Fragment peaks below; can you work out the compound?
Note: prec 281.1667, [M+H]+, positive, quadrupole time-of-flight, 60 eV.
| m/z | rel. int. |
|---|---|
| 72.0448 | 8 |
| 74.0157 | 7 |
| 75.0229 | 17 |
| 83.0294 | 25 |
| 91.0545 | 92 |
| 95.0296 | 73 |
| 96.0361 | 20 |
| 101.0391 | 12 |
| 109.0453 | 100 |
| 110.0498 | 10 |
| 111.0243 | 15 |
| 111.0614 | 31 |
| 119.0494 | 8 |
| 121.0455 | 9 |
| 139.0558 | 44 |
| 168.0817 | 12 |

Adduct [M+H]+ -> M = 281.1667 - 1.0073 = 280.1594 Da
13 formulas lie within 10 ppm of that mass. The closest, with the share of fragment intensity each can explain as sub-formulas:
C16H25O2P +0.7 ppm, 30%
C15H21FN2O2 +2.6 ppm, 98%
C15H24N2OS -5.4 ppm, 79%
C18H20N2O +6.6 ppm, 47%
C10H24N4O3S +9.0 ppm, 62%
Checked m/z 111.0614 again - fits C7H8F+ under C15H21FN2O2, nothing fits under C15H24N2OS.
best_formula=C15H21FN2O2 ppm_error=+2.6 rdbe=6
How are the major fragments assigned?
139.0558 C8H8FO+, loss of C7H14N2O
111.0614 C7H8F+, loss of C8H14N2O2
111.0243 C6H4FO+, loss of C9H18N2O
109.0453 C7H6F+, loss of C8H16N2O2; fluorobenzyl
101.0391 C8H5+, loss of C7H17FN2O2
95.0296 C6H4F+, loss of C9H18N2O2
91.0545 C7H7+, loss of C8H15FN2O2
83.0294 C5H4F+, loss of C10H18N2O2
75.0229 C6H3+, loss of C9H19FN2O2
The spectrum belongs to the C15H21FN2O2 compound NC(=O)CN(CCOc1ccccc1F)C1CCCC1.
